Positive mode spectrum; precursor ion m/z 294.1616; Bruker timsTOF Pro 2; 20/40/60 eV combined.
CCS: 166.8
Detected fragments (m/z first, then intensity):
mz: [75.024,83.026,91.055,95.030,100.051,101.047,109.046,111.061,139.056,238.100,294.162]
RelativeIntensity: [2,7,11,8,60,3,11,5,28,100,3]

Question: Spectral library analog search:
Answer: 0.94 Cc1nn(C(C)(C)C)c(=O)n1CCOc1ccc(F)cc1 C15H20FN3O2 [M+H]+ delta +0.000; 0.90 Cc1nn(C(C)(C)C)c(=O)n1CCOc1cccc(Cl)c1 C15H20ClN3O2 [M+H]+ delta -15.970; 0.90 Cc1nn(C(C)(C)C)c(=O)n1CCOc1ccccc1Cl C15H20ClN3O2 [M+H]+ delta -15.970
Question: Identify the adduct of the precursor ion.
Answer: [M+H]+
Question: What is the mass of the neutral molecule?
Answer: 293.1540
Question: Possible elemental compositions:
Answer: C8H20FN9S (-1.1 ppm), C17H24ClNO (-1.1 ppm), C15H20FN3O2 (+1.3 ppm), C10H21ClFN7 (+4.2 ppm), C13H19F4N3 (+9.6 ppm); 14 CHNOPSFCl formulas within 10 ppm
Question: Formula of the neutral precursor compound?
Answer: C15H20FN3O2
Question: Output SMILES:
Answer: CC(C)(C)n1nc(C)n(CCOc2ccccc2F)c1=O
